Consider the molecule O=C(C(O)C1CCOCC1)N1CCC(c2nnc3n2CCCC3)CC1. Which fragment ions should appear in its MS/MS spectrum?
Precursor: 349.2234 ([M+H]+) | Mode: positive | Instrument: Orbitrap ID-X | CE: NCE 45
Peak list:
mzs = [97.0649,124.0872,190.1342,205.1450,207.1607,208.1336,233.1402,235.1558]
intensities = [4,4,3,4,100,8,7,13]
assignment = ["C6H9O+","C6H10N3+","C11H16N3+","C11H17N4+","C11H19N4+","C12H18NO2+","C12H17N4O+","C12H19N4O+"]
